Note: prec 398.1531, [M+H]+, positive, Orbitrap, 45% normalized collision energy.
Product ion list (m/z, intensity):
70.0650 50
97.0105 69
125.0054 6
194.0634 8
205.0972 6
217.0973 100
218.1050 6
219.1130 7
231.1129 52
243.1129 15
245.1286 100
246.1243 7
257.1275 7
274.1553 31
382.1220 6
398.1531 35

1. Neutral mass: 397.1460
2. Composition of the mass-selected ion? C21H24N3O3S+
3. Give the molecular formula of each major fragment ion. 245.1286 C14H17N2O2+; 231.1129 C13H15N2O2+; 217.0973 C12H13N2O2+; 97.0105 C5H5S+; 70.0650 C4H8N+
4. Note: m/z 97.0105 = C5H5S+
5. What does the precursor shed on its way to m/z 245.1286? C7H7NOS
6. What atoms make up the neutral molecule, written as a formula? C21H23N3O3S
7. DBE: 12
8. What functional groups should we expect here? amide; methoxy; benzene ring; thiophene; pyrazole
9. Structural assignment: COc1ccc(-c2cc3n(n2)CCCN(C(=O)Cc2cccs2)C3)cc1OC
10. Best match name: 1-[2-(3,4-dimethoxyphenyl)-7,8-dihydro-4H-pyrazolo[1,5-a][1,4]diazepin-5(6H)-yl]-2-(2-thienyl)-1-ethanone
